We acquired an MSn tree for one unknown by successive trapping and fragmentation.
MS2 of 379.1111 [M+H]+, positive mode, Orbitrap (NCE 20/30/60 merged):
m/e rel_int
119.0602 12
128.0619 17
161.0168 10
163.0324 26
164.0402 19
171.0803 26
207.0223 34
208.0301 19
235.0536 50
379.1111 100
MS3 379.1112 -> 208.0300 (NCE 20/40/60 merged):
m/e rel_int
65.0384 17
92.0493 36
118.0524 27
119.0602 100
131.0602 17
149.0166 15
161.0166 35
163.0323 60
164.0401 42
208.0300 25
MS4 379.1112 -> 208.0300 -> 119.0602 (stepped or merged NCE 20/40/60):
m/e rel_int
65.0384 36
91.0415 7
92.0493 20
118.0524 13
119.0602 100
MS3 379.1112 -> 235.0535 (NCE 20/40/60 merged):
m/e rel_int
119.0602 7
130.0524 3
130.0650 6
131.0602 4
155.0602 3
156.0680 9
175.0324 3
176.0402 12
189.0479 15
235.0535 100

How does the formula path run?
C21H19N2O3S+ -(C12H11O)-> C9H8N2O2S+ -(C2HO2S)-> C7H7N2+
C21H19N2O3S+ -(C10H8O)-> C11H11N2O2S+
- Neutral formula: C21H18N2O3S
- Connectivity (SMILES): O=C(O)Cn1c(SCCOc2cccc3ccccc23)nc2ccccc21
